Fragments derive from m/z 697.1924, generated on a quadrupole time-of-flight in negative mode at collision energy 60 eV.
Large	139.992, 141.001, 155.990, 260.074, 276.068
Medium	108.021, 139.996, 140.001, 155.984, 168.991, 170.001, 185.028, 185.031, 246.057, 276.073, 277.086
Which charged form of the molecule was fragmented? [2M-H]-
Computed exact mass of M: 349.0984
Which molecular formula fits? C17H19NO5S
How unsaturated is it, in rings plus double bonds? 9
Which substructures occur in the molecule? carboxylic acid; aniline nitrogen; sulfonamide; benzene ring
Suggested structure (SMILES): CCOc1ccc(S(=O)(=O)N(C)c2ccc(C)cc2)cc1C(=O)O
